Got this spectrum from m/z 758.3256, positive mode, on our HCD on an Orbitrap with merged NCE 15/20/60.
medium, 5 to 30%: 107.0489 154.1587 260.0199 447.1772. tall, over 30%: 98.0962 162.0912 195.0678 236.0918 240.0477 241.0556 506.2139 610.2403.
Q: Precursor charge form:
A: [M+NH4]+
Q: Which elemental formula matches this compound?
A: C37H48N4O8S2
Q: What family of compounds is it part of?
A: Amino acids, peptides, and analogues
Q: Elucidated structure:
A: CCCCC1(CCCC)CN(c2ccccc2)c2cc(SC)c(OCC(=O)NC(C(=O)NC(CC)C(=O)O)c3ccc(O)cc3)cc2S(=O)(=O)N1
Q: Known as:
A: Odevixibat
